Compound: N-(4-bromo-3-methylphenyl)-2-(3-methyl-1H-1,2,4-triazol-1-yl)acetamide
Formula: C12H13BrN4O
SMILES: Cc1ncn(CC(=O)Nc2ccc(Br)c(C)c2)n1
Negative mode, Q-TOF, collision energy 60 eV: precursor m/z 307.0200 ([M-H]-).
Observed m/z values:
low abundance: 94.041; 96.059
less abundant: 81.034
abundant: 78.919; 82.041
